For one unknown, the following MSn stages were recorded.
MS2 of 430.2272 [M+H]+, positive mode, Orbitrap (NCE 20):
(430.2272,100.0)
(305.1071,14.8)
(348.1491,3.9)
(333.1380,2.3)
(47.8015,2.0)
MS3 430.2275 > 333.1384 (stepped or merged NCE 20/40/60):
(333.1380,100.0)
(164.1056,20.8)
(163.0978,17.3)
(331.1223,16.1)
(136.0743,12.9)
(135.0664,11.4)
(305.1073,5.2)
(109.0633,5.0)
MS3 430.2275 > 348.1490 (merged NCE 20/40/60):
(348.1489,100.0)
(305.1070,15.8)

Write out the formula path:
C22H32N5O2S+ -(C6H11N)-> C16H21N4O2S+
C22H32N5O2S+ -(C6H10)-> C16H22N5O2S+
What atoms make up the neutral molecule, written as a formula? C22H31N5O2S. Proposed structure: Cc1ccc(S(=O)(=O)c2cnc(N3CCN(C4CCCCC4)CC3)nc2N)cc1C. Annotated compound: 2-(4-CYCLOHEXYLPIPERAZIN-1-YL)-5-(3,4-DIMETHYLBENZENESULFONYL)PYRIMIDIN-4-AMINE.
